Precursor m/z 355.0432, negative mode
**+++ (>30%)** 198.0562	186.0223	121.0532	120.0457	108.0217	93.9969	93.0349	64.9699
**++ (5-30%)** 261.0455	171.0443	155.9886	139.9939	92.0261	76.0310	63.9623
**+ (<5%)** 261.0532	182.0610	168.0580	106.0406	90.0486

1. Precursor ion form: [M-H]-
2. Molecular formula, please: C14H16N2O5S2
3. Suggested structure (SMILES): CNS(=O)(=O)c1ccc(Oc2ccc(S(=O)(=O)NC)cc2)cc1
4. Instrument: Bruker timsTOF Pro 2
5. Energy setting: 60 eV
6. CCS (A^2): 190.2
